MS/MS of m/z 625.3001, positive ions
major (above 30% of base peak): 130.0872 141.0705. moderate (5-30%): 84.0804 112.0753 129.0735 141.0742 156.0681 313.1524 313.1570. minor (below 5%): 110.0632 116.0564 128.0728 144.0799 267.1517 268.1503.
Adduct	[2M+H]+
Neutral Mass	312.1474
Formula	C18H20N2O3
Rdbe	10
Smiles	CC1(C(=O)O)CCN(C(=O)NCc2ccc3ccccc3c2)C1
Instrument	Bruker timsTOF Pro 2
Collision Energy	60 eV
Ccs	241.6
